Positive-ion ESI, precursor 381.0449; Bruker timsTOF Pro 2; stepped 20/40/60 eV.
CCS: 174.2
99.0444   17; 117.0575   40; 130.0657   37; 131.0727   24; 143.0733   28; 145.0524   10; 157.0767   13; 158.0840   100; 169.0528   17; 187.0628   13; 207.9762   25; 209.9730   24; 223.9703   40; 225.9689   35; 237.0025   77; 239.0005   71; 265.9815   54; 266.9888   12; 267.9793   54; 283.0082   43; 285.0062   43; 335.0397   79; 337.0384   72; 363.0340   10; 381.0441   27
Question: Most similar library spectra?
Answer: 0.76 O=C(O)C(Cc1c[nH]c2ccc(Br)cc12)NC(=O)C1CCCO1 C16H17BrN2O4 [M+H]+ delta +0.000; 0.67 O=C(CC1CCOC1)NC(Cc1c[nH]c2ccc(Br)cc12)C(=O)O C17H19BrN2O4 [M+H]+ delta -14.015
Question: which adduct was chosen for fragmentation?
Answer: [M+H]+
Question: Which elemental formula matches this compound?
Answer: C16H17BrN2O4
Question: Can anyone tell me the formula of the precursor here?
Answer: C16H18BrN2O4+
Question: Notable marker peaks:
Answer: 130.0657 = indolylmethyl (quinolinium)
Question: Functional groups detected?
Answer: carboxylic acid; amide; benzene ring; indole; aryl bromide
Question: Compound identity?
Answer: 3-(5-bromo-1H-indol-3-yl)-2-[(oxolan-3-yl)formamido]propanoic acid
Question: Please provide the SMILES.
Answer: O=C(NC(Cc1c[nH]c2ccc(Br)cc12)C(=O)O)C1CCOC1
